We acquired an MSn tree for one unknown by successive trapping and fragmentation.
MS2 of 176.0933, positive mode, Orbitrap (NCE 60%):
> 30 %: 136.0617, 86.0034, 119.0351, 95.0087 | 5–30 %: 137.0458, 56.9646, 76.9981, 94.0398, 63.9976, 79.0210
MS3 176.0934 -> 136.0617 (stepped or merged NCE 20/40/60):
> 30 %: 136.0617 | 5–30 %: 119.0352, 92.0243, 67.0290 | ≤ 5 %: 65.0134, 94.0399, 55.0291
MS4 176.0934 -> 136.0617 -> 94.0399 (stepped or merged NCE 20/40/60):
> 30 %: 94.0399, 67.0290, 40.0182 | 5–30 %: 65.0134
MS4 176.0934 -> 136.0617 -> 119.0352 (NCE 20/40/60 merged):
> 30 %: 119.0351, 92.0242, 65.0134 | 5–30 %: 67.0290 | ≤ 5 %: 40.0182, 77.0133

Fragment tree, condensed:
C8H10N5+ -(C3H4)-> C5H6N5+ -(CH2N2)-> C4H4N3+
C8H10N5+ -(C3H4)-> C5H6N5+ -(H3N)-> C5H3N4+
Precursor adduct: [M+H]+. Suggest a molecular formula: C8H9N5. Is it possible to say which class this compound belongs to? Purines and purine derivatives. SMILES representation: CC=Cn1cnc2c(N)ncnc21. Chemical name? (Z)-9-Propenyladenine.
